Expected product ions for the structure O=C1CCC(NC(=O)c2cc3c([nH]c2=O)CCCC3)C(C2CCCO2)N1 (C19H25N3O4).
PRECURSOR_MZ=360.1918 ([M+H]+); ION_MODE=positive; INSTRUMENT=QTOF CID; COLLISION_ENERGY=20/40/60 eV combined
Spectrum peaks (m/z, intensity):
above 30% of base peak at m/z 176.0710 [C10H10NO2+] 342.1817 [C19H24N3O3+] 360.1925 [C19H26N3O4+].
5-30% at m/z 84.0446 [C4H6NO+] 120.0814 [C8H10N+] 175.0870 [C10H11N2O+].
below 5% at m/z 85.0650 [C5H9O+] 93.0703 [C7H9+] 98.0603 [C5H8NO+] 103.0543 123.0808 [C8H11O+] 148.0761 [C9H10NO+] 168.1024 [C9H14NO2+] 193.0976 [C10H13N2O2+].
Ion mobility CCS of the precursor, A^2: 189.3
